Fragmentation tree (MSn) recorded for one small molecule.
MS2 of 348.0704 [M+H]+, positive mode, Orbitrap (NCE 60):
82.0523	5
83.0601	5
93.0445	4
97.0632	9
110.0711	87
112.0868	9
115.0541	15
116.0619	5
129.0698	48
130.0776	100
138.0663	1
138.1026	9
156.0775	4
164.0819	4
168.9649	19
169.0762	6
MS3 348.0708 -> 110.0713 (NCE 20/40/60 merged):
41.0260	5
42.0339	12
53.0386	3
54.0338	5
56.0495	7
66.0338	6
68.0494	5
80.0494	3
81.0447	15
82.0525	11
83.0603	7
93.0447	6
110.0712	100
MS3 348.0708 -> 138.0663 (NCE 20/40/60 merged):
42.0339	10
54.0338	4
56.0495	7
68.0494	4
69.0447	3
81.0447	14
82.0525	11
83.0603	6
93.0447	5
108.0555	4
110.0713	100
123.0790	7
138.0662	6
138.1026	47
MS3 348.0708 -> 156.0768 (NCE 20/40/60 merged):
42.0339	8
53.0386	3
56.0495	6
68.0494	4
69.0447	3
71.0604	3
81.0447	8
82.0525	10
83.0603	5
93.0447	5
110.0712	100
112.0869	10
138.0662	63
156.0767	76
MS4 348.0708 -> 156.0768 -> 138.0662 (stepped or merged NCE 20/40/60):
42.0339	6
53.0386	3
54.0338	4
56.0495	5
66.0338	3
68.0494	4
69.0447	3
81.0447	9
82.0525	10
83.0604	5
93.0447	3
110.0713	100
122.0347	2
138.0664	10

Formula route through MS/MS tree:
C16H19BrN3O+ -(C11H11BrO)-> C5H8N3+
C16H19BrN3O+ -(C10H11Br)-> C6H8N3O+
1. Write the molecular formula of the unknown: C16H18BrN3O
2. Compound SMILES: CN(C(=O)C1(Cc2ccccc2Br)CC1)c1ccn(C)n1
